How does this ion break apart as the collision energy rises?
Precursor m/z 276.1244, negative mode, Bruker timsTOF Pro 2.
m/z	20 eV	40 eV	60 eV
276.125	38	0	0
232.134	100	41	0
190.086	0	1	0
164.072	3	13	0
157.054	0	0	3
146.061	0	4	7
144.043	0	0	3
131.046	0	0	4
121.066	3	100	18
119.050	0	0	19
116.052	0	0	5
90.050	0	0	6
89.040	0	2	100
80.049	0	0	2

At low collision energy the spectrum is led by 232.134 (C14H18NO2-); at high energy, 89.040 (C7H5-) takes over.
Adduct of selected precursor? [M-H]-. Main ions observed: 232.134 C14H18NO2-, 164.072 C9H10NO2-, 121.066 C8H9O-, 119.050 C8H7O-, 89.040 C7H5-. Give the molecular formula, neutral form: C15H19NO4. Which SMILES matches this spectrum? COCc1ccc(C(=O)N2CCCC(C(=O)O)C2)cc1. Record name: 1-[4-(methoxymethyl)benzoyl]piperidine-3-carboxylic acid.
